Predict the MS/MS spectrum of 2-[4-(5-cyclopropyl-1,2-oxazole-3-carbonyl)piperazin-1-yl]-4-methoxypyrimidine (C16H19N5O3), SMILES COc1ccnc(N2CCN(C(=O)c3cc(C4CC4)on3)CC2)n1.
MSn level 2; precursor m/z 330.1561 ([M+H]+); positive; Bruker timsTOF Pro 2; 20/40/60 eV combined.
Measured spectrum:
109.0406, 8% / 126.0668, 8% / 135.0561, 4% / 136.0423, 8% / 150.0669, 2% / 152.0824, 16% / 178.0986, 7% / 179.0889, 13% / 221.1043, 16% / 330.1572, 100%
